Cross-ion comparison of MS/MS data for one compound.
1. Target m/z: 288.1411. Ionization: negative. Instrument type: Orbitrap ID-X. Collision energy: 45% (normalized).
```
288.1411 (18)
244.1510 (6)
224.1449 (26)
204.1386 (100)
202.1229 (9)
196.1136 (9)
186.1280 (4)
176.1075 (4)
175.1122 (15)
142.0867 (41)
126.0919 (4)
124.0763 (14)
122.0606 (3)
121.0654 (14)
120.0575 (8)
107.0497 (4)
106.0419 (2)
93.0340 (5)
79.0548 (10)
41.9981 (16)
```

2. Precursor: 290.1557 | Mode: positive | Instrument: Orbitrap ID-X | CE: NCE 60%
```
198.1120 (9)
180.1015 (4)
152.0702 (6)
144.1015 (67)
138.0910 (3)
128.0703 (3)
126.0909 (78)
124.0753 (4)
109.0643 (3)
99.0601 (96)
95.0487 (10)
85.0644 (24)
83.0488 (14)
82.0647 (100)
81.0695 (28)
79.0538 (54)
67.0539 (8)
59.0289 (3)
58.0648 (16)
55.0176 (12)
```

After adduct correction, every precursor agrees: 289.1484 from 288.1411 as [M-H]-; 289.1484 from 290.1557 as [M+H]+.
- Elemental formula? C14H21F2NO3
- Write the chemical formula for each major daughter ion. from the [M+H]+ precursor, 144.1015 C7H14NO2+, 126.0909 C7H12NO+, 99.0601 C6H8F+, 82.0647 C5H8N+, 79.0538 C6H7+
- Propose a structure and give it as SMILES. O=C(O)CC1CCN(C(=O)C2CCC(F)(F)CC2)CC1
- Name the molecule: 2-[1-(4,4-difluorocyclohexanecarbonyl)piperidin-4-yl]acetic acid
